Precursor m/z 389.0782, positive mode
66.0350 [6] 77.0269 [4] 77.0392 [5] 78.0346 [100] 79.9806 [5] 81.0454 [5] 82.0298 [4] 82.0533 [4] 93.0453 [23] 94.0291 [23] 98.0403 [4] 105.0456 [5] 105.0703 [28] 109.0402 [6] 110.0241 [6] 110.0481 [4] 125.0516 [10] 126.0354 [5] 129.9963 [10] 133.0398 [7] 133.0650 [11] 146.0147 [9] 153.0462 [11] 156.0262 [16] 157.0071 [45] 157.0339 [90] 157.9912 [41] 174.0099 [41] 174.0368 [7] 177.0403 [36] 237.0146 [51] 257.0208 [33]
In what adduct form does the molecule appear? [M+H]+
MolecularFormula: C16H15F3N2O4S
Which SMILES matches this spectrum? N(C1CCOc2ccccc21)S(=O)(=O)c1ccc(OCC(F)(F)F)nc1
MS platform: Bruker timsTOF Pro 2
Collision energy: 60 eV
CCS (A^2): 177.0
